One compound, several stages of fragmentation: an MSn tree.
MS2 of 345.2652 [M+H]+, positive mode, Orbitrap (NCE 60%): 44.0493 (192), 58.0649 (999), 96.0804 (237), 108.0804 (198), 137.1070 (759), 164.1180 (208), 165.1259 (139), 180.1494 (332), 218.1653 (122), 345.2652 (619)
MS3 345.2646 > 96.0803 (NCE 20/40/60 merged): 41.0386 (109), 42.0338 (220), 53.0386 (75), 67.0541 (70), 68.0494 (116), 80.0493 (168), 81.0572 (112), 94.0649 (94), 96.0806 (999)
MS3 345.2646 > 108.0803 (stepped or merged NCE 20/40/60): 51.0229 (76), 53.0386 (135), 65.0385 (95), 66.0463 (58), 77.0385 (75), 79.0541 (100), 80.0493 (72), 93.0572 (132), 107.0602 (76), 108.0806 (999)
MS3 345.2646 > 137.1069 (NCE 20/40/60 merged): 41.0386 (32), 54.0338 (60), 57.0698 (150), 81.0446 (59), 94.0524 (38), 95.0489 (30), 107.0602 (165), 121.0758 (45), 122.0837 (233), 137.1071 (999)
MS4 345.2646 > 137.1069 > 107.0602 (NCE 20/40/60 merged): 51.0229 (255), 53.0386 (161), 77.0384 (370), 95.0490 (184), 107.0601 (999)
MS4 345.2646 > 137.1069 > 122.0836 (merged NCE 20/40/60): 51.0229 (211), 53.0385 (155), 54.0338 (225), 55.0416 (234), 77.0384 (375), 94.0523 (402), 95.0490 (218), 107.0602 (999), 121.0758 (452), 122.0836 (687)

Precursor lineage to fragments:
C20H33N4O+ -(C14H23N3O)-> C6H10N+
C20H33N4O+ -(C13H23N3O)-> C7H10N+
C20H33N4O+ -(C12H20N2O)-> C8H13N2+ -(C2H6)-> C6H7N2+
C20H33N4O+ -(C12H20N2O)-> C8H13N2+ -(CH3)-> C7H10N2+
Assigned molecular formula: C20H32N4O
What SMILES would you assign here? CC(C)(C)c1ccc(N2CC3CN(CC4CCCOC4)CC3C2)nn1
